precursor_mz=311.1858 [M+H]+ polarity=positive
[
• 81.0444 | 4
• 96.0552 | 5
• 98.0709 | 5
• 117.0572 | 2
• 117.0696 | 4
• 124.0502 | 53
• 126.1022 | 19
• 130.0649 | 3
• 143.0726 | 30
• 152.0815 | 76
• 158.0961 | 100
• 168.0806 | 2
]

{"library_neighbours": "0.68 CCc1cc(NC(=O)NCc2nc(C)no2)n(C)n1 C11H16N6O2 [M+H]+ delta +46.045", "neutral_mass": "310.1794", "candidate_formulas": "C10H26N6O3S (-0.6 ppm), C8H20F2N10O (-1.4 ppm), C18H22N4O (-2.7 ppm), C12H27ClN4O3 (+4.4 ppm); 13 CHNOPSFCl formulas within 5 ppm", "formula": "C18H22N4O", "diagnostic_ions": "130.0649 = indolylmethyl (quinolinium)", "groups": "amide, benzene ring, indole, pyrazole", "name": "N-(3-ethyl-1-methyl-1H-pyrazol-5-yl)-2-(1-methyl-1H-indol-3-yl)propanamide", "smiles": "n1c(CC)cc(NC(=O)C(C)c2cn(C)c3ccccc23)n1C", "instrument": "Orbitrap ID-X", "collision_energy": "NCE 60"}
